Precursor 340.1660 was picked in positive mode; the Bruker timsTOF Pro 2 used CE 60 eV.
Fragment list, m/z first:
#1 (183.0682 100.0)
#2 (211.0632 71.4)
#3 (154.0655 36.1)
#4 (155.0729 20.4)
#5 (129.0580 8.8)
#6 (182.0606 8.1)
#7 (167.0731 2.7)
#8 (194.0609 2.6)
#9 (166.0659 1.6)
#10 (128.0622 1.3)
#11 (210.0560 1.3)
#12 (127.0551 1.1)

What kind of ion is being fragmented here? [M+H]+
Give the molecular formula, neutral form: C19H21N3O3
Structure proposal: C1(C(N)=O)CCN(C(=O)c2ccccc2Nc2ccccc2OC)C1
